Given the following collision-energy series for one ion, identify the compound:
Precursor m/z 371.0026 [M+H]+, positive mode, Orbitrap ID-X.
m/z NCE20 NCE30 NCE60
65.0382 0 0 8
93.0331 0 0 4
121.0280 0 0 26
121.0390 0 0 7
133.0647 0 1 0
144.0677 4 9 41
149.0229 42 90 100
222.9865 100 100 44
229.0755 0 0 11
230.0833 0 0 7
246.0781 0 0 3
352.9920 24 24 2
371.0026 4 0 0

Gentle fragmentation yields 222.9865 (C9H8BrN2+) as the main ion, while stronger fragmentation makes 149.0229 (C8H5O3+) the main ion.
Q: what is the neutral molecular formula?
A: C17H11BrN2O3
Q: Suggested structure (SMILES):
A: O=C(O)c1ccccc1C(=O)Nc1ccc(Br)c2cccnc12
